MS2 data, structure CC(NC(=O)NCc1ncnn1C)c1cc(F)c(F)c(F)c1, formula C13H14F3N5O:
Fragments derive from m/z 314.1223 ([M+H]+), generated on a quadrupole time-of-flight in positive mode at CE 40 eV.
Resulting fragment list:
**high** 84.0563 [C3H6N3+] 96.0562 113.0828 [C4H9N4+]
**mid** 139.0359 [C8H5F2+] 139.0619 [C5H7N4O+] 159.0421 [C8H6F3+]
**low** 109.0455 119.0298
Collision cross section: 170.6
